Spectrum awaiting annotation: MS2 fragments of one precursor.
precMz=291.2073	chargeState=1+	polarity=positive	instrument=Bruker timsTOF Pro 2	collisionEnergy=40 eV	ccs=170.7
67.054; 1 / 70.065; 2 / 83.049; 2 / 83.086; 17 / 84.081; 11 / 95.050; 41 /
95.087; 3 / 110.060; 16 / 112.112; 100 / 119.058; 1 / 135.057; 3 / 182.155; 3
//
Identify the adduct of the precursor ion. [M+H-H2O]+. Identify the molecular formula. C17H28N2O3. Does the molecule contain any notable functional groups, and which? amide; alcohol; secondary amine; piperidine; furan. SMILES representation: CCC1CN(C(=O)C(C)C)CCC1NCc1ccc(CO)o1.
